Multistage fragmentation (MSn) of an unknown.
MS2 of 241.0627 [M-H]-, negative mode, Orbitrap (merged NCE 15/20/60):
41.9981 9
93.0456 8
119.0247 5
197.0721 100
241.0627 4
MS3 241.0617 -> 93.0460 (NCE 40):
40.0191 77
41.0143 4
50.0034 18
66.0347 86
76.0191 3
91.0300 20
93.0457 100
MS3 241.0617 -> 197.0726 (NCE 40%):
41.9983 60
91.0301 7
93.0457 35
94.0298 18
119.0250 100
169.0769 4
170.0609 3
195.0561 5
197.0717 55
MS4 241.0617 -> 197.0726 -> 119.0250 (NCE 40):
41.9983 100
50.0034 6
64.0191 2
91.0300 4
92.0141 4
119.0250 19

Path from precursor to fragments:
C13H9N2O3- -(C8H4O3)-> C5H5N2-
C13H9N2O3- -(CO2)-> C12H9N2O- -(C6H6)-> C6H3N2O-
Formula	C13H10N2O3
Smiles	C(=O)(O)c1ccccc1C(=O)Nc1ccccn1
